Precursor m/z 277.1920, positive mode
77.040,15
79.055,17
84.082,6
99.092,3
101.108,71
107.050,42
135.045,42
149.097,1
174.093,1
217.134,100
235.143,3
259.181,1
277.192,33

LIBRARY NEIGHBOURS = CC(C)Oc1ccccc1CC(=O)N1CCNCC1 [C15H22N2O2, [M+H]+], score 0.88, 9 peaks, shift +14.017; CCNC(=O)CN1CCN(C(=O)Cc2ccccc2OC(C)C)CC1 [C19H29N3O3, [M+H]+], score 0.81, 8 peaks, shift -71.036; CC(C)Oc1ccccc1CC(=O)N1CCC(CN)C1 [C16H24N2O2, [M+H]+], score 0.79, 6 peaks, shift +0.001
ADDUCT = [M+H]+
CANDIDATE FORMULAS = C9H24N8S (+0.9 ppm), C14H29O3P (-2.6 ppm), C16H24N2O2 (+3.4 ppm), C11H25ClN6 (+6.5 ppm), C13H28N2O2S (-8.8 ppm); 9 CHNOPSFCl formulas within 10 ppm
FORMULA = C16H24N2O2
DIAGNOSTIC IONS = 77.040 = phenyl
SMILES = CC(C)Oc1ccccc1CC(=O)N1CCNCC1C
INSTRUMENT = Bruker timsTOF Pro 2
COLLISION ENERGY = 20/40/60 eV combined
CCS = 166.3
